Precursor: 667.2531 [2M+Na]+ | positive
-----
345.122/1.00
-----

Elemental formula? C19H18N2O3
Can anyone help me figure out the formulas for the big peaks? 345.122 C19H18N2NaO3+
Instrument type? Bruker timsTOF Pro 2
Energy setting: 40 eV
CCS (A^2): 249.2
